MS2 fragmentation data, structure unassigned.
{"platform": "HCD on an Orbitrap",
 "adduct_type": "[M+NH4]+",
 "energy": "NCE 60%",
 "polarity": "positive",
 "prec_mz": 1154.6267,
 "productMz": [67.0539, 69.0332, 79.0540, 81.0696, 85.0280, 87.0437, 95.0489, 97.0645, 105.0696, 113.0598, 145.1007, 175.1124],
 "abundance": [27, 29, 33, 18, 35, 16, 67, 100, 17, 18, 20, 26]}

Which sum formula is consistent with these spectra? C55H92O24
Structure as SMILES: COC1CC(OC2CCC3(C)C(=CCC4(O)C3C(O)C(O)C3(C)C(C(C)O)CCC43O)C2)OC(C)C1OC1CC(OC)C(OC2CC(OC)C(OC3OC(C)C(OC4OC(CO)C(O)C(O)C4O)C(OC)C3O)C(C)O2)C(C)O1
Has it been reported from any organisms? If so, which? Hoya carnosa
